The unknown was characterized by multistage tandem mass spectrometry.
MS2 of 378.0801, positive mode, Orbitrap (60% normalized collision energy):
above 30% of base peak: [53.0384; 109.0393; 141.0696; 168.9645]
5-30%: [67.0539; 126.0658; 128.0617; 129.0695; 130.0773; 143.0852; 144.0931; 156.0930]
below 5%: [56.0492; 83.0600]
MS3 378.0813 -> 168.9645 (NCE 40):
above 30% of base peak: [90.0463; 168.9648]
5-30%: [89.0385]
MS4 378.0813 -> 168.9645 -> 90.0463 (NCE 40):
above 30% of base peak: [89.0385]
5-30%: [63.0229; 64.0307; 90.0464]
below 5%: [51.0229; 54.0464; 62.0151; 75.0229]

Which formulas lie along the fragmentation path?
C17H21BrN3O2+ -(C10H15N3O2)-> C7H6Br+
{"adduct": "[M+H]+", "formula": "C17H20BrN3O2", "smiles": "c1ccc(C2(CNc3nnc(C4CC4)o3)CCOCC2)cc1Br"}
